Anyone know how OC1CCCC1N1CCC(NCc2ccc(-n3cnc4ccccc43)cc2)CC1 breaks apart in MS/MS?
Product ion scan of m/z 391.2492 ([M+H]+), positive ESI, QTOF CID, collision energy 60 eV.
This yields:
strong (>30%): 207.092 206.084
medium (5-30%): 192.069 84.081 168.139 205.077 180.081
weak (<5%): 67.054 77.038 129.045 179.073 79.054
